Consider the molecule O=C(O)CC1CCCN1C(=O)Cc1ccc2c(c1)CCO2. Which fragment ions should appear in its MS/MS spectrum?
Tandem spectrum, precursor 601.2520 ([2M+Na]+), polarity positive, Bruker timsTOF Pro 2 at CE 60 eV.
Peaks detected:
134.0581	10	C6H9NNaO+
152.0686	5	C6H11NNaO2+
201.0527	21
243.0640	2	C14H11O4+
312.1213	100	C16H19NNaO4+
